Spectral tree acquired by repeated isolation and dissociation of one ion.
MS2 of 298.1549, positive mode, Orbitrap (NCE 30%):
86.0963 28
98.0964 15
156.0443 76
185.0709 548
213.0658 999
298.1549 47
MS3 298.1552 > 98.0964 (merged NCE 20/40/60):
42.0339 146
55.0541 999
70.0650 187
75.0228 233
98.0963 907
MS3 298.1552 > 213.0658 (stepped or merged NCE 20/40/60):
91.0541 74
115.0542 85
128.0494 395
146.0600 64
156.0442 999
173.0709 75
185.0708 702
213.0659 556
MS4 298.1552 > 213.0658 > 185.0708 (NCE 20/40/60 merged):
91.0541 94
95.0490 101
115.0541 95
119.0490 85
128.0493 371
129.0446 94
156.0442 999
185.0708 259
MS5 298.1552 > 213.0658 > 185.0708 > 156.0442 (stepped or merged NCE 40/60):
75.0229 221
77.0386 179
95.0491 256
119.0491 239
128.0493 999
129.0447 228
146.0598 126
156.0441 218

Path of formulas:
C17H20N3O2+ -(C11H8N2O2)-> C6H12N+
C17H20N3O2+ -(C5H11N)-> C12H9N2O2+ -(CO)-> C11H9N2O+ -(CH3N)-> C10H6NO+
{"adduct": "[M+H]+", "formula": "C17H19N3O2", "smiles": "CN(CC1CC1)C(=O)Cn1ccc(-c2ccccc2)nc1=O"}
